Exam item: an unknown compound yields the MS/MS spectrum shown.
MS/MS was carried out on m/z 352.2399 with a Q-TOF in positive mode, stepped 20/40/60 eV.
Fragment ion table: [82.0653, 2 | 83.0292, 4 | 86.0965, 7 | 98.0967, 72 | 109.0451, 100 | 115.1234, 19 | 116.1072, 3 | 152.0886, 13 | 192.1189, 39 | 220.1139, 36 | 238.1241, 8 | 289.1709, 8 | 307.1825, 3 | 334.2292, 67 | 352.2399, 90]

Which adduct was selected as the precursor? [M+H]+
MONOISOTOPIC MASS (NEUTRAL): 351.2322
Elemental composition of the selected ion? C19H31FN3O2+
Major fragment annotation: 334.2292 C19H29FN3O+; 289.1709 C17H22FN2O+; 220.1139 C13H15FNO+; 192.1189 C12H15FN+; 152.0886 C9H11FN+; 115.1234 C6H15N2+; 109.0451 C7H6F+; 98.0967 C6H12N+
Peak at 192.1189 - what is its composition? C12H15FN+
Name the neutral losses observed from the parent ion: H2O (water) to 334.2292
Substructure-indicative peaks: 109.0451 = fluorobenzyl
What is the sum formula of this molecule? C19H30FN3O2
Unsaturation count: 6
Which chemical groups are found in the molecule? amide; alcohol; tertiary amine; benzene ring; piperidine; aryl fluoride
Best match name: N-[3-(dimethylamino)-2-hydroxy-2-methylpropyl]-1-[(3-fluorophenyl)methyl]piperidine-3-carboxamide
Top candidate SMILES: CN(C)CC(C)(O)CNC(=O)C1CCCN(Cc2cccc(F)c2)C1
